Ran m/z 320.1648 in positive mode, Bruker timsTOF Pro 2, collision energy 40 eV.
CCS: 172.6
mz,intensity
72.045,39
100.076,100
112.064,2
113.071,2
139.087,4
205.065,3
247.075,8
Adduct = [M+H]+
Neutral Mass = 319.1566
Precursor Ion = C13H26N3O4S+
Fragments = 247.075 C9H15N2O4S+, 100.076 C5H10NO+, 72.045 C3H6NO+
Neutral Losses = C4H11N (diethylamine) to 247.075
Diagnostic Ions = 100.076 = methylene-morpholinium
Formula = C13H25N3O4S
Rdbe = 3
Groups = tertiary amine, urea, morpholine
Smiles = CCN(CC)C(=O)NC1CS(=O)(=O)CC1N1CCOCC1
